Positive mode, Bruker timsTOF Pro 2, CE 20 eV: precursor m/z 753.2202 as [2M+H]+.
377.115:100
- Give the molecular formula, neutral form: C16H19F3N2O3S
